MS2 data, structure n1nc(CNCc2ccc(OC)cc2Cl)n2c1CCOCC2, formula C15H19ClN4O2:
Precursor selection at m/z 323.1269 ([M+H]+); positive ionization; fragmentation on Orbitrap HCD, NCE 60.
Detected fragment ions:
HIGH (30-100%) | 155.026
MID (5-30%) | 91.054,96.055,140.082
LOW (0-5%) | 125.015
